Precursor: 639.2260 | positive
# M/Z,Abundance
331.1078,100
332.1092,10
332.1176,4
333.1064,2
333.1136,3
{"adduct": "[2M+Na]+", "neutral_mass": "308.1195", "formula": "C15H20N2O3S", "instrument": "Bruker timsTOF Pro 2", "collision_energy": "20/40/60 eV combined", "ccs": "246.6"}
